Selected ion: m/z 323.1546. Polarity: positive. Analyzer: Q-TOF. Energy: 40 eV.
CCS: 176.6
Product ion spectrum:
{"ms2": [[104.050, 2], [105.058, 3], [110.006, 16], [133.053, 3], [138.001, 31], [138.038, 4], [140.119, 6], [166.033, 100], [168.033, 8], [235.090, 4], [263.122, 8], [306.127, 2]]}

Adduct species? [M+H]+. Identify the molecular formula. C15H22N4O2S. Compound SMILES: C(N)(=O)NCC1CCCCN1C(=O)c1ccc(SCC)nc1.
